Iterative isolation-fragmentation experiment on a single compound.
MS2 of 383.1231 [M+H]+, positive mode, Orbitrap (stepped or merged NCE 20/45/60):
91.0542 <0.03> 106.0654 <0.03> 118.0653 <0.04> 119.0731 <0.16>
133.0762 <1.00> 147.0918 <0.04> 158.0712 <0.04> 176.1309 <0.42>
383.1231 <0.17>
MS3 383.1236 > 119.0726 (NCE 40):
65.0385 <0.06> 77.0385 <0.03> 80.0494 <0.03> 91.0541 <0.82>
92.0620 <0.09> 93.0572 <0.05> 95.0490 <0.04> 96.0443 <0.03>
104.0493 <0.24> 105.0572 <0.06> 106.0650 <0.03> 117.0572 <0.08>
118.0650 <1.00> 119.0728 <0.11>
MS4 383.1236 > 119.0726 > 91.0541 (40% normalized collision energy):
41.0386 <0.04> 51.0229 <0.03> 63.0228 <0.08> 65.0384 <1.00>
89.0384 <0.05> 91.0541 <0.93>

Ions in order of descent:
C18H21F2N2O3S+ -(C10H12F2NO3S)-> C8H9N+ -(CH2N)-> C7H7+
Q: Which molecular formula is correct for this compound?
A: C18H20F2N2O3S
Q: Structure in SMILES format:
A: CCCN1Cc2cccc(NS(=O)(=O)c3ccccc3OC(F)F)c2C1
